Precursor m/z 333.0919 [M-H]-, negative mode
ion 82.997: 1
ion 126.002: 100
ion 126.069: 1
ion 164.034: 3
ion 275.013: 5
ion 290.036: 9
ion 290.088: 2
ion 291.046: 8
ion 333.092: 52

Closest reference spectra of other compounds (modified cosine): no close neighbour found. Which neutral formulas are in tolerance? C16H18N2O4S (+1.3 ppm), C8H17ClF2N6O4 (+7.2 ppm), C12H24ClFO5S (-7.6 ppm); 85 CHNOPSFCl formulas within 10 ppm. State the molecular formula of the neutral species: C16H18N2O4S. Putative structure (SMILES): COc1ccc(OC(C)C)c(NC(=O)c2cc(C(N)=O)cs2)c1. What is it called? N2-[5-methoxy-2-(propan-2-yloxy)phenyl]thiophene-2,4-dicarboxamide. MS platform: Bruker timsTOF Pro 2. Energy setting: 20 eV. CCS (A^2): 181.4.
